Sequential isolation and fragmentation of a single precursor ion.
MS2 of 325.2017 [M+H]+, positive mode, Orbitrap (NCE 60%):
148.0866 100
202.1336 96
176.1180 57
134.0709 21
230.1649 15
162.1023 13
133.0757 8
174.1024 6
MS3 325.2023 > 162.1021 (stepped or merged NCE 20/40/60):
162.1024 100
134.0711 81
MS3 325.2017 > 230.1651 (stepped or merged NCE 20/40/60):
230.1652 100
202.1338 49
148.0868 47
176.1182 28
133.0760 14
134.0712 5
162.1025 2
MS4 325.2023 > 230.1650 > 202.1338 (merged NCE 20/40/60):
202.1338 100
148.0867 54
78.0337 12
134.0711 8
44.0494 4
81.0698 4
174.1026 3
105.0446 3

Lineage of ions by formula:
C19H25N4O+ -(C10H13NO)-> C9H12N3+
C19H25N4O+ -(C5H5NO)-> C14H20N3+ -(C2H4)-> C12H16N3+
{"formula": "C19H24N4O", "smiles": "c1cc(OCC2CCCN(c3cc(C4CCC4)ncn3)C2)ccn1"}
